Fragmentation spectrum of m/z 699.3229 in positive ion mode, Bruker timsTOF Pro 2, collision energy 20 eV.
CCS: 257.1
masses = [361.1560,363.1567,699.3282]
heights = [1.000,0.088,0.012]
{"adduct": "[2M+Na]+", "formula": "C17H26N2O3S"}
